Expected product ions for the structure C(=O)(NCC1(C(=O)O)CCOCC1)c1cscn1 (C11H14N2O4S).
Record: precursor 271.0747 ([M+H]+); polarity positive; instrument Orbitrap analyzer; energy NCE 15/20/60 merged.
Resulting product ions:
x=41.0384 y=5 C3H5+,
x=43.0176 y=5 C2H3O+,
x=69.0695 y=13 C5H9+,
x=79.0538 y=8 C6H7+,
x=91.0538 y=6 C7H7+,
x=97.0644 y=36 C6H9O+,
x=111.9848 y=13 C4H2NOS+,
x=129.0113 y=11 C4H5N2OS+,
x=129.9952 y=83,
x=156.0402 y=8,
x=165.0455 y=7,
x=187.0405 y=7,
x=195.0583 y=27 C9H11N2OS+,
x=225.0691 y=50 C10H13N2O2S+,
x=253.0639 y=100 C11H13N2O3S+,
x=271.0751 y=7 C11H15N2O4S+
